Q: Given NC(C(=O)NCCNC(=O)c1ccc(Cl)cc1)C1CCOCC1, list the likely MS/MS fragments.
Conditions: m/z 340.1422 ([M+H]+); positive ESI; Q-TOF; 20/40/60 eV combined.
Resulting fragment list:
strong (>30%): 138.9955 [C7H4ClO+] 182.0375 [C9H9ClNO+] 199.0638 [C9H12ClN2O+] 340.1432 [C16H23ClN3O3+]
medium (5-30%): 97.0655 [C6H9O+] 111.0002 [C6H4Cl+] 114.0920 [C6H12NO+]
